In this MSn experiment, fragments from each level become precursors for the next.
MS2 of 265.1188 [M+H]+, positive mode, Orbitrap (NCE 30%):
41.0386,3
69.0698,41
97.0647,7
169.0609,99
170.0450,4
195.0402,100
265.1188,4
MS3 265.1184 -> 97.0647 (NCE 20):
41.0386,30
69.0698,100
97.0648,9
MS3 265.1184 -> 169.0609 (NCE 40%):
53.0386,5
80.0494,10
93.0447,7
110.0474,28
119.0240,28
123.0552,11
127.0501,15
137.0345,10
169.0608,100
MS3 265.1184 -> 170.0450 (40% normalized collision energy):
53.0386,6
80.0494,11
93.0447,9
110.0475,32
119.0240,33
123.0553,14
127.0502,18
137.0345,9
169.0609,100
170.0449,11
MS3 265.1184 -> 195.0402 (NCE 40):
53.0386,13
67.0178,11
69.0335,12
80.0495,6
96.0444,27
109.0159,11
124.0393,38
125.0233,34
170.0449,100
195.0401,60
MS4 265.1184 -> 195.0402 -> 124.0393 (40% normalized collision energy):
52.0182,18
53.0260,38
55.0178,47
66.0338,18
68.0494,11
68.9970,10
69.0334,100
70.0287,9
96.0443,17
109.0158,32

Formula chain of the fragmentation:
C13H17N2O4+ -(C7H8N2O3)-> C6H9O+
C13H17N2O4+ -(C6H8O)-> C7H9N2O3+
C13H17N2O4+ -(C5H10)-> C8H7N2O4+ -(C2HNO2)-> C6H6NO2+
Based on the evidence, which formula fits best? C13H16N2O4. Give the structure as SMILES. COC(=O)c1cnc(NC(=O)C(C)C2CC2)c(O)c1.
